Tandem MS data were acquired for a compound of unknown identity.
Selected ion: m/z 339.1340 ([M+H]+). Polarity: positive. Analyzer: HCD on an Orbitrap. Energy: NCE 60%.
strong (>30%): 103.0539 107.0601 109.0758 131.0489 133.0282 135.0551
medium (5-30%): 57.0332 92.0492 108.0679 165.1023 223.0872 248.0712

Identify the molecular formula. C19H18N2O4
Give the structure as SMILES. CCC(=O)Nc1ccc(NC(=O)CC2OC(=O)c3ccccc32)cc1
